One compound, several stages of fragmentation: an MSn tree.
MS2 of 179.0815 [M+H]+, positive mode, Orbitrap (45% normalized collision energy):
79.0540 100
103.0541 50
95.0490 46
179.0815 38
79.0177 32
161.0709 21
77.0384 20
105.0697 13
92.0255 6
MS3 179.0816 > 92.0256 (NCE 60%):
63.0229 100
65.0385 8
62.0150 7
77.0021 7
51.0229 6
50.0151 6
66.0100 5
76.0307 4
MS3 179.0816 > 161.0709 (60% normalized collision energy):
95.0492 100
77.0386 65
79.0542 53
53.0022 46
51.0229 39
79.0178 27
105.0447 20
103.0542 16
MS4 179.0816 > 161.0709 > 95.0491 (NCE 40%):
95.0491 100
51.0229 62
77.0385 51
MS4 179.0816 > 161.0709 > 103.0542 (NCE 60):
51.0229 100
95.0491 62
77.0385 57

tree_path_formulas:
C9H11N2O2+ -(H2O)-> C9H9N2O+ -(CH2N2O)-> C8H7+
formula	C9H10N2O2
smiles	C1c2cc(C(=O)O)nn2CC12CC2
